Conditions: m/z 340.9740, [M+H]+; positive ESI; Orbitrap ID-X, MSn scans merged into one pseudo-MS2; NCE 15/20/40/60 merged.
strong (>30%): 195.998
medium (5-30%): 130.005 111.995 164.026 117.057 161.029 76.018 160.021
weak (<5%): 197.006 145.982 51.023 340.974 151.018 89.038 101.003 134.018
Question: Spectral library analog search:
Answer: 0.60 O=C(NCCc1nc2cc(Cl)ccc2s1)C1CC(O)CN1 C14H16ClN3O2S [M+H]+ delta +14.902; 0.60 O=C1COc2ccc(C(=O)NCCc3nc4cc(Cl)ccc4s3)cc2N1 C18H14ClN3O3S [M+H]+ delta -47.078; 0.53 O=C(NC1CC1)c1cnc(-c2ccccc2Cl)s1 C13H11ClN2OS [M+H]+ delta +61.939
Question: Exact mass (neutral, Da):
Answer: 339.9662
Question: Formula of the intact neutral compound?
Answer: C14H10Cl2N2S2
Question: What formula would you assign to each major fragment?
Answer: 195.998 C9H7ClNS+, 161.029 C9H7NS+, 160.021 C9H6NS+, 111.995 C5H3ClN+, 76.018 C5H2N+
Question: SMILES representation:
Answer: Clc1ccc(SCC#CCSc2ccc(Cl)cn2)nc1
